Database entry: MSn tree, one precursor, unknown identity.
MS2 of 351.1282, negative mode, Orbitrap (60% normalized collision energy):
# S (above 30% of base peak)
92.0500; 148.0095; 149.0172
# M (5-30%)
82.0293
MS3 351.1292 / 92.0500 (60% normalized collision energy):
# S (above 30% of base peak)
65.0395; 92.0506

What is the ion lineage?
C19H19N4OS-, minus C13H13N3OS gives C6H6N-
1. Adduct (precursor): [M-H]-
2. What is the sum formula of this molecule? C19H20N4OS
3. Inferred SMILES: O=C(CN1CCN(c2nc3ccccc3s2)CC1)Nc1ccccc1
